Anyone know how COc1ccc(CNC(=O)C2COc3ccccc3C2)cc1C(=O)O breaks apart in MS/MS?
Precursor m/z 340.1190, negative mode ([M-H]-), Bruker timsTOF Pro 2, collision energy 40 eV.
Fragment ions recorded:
m/z | 106.065 | 117.035 | 133.065 | 146.062 | 176.066 | 176.073 | 176.086
I(rel) | 16 | 32 | 40 | 11 | 53 | 100 | 39
ion | C7H8N- | C8H5O- | C9H9O- | C9H8NO- | - | C10H10NO2- | C11H12O2-
CCS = 192.0
